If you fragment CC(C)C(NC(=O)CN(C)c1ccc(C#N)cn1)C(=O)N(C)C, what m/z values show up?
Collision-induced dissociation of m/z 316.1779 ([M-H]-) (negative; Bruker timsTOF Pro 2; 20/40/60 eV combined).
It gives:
x: [103.0302,116.0269,131.0491,132.0569,146.0726,157.0285,172.0517,316.1780]
rel_int: [435,70,220,810,845,100,209,999]
annotation: ["C6H3N2-","C6H2N3-",null,"C7H6N3-","C8H8N3-",null,"C9H6N3O-","C16H22N5O2-"]
Collision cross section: 176.9
